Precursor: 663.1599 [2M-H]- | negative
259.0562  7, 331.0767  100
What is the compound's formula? C16H16N2O4S. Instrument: Bruker timsTOF Pro 2. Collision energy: 20 eV. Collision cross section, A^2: 236.7.
